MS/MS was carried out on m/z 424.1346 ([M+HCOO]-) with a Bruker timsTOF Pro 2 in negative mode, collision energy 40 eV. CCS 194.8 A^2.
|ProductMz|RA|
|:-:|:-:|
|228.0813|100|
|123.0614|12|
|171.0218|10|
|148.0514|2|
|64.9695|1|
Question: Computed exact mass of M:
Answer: 379.1366
Question: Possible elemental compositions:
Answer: C18H22FN3O3S (-0.5 ppm), C11H27Cl2N5O5 (-6.7 ppm), C15H23ClF5NO2 (+7.0 ppm), C15H26NO8P (-8.5 ppm); 107 CHNOPSFCl formulas within 10 ppm
Question: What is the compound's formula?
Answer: C18H22FN3O3S
Question: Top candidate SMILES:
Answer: C1C(c2cnn(C)c2)N(C(=O)Cc2cc(C)ccc2F)CCCS1(=O)=O
